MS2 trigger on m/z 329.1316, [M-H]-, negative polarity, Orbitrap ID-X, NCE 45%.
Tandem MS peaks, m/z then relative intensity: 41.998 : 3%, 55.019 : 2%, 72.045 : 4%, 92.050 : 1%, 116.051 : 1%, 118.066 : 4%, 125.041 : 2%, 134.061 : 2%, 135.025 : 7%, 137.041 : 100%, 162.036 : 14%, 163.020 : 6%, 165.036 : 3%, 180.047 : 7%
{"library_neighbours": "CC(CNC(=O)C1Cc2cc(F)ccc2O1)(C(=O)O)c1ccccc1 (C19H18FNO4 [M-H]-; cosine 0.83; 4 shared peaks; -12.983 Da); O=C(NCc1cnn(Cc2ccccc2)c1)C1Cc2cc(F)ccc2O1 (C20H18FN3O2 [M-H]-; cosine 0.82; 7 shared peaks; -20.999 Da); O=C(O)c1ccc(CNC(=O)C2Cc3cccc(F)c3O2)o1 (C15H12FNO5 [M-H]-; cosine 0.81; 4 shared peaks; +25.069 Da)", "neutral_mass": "330.1380", "candidate_formulas": "C13H22F4N2OS (-0.1 ppm), C18H19FN2O3 (+2.7 ppm), C14H18N8S (+4.1 ppm); 30 CHNOPSFCl formulas within 5 ppm", "formula": "C18H19FN2O3", "fragments": "180.047 C9H7FNO2-; 163.020 C9H4FO2-; 162.036 C9H5FNO-; 137.041 C8H6FO-; 135.025 C8H4FO-; 118.066 C8H8N-; 72.045 C3H6NO-", "diagnostic_ions": "41.998 = cyanate", "groups": "amide, alcohol, benzene ring, pyridine, aryl fluoride", "smiles": "O=C(NCC(CO)Cc1cccnc1)C1Cc2cc(F)ccc2O1"}
